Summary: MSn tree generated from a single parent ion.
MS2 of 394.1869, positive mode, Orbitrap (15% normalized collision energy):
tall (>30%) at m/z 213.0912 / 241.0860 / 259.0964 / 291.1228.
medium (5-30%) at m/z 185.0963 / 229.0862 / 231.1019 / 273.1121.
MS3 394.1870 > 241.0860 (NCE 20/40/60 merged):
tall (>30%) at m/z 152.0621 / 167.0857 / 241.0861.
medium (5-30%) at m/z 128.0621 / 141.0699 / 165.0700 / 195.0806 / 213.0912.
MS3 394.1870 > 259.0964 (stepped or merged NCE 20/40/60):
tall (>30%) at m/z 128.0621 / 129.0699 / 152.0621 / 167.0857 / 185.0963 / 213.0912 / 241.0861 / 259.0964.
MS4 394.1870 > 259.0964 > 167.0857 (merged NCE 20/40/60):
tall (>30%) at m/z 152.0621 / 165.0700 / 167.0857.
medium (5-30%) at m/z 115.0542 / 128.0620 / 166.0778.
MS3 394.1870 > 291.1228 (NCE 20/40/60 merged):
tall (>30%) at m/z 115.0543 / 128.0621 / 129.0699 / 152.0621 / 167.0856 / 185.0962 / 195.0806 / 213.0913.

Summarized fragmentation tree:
C20H28NO7+ -(C5H15NO4)-> C15H13O3+
C20H28NO7+ -(C5H13NO3)-> C15H15O4+
C20H28NO7+ -(C4H9NO2)-> C16H19O5+
Question: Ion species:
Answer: [M+NH4]+
Question: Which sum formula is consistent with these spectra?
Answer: C20H24O7
Question: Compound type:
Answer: Terpene lactones
Question: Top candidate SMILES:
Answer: C=C(C)C(=O)OC1C(C=O)=CCCC(CO)=CC2OC(=O)C(=C)C2C1OC
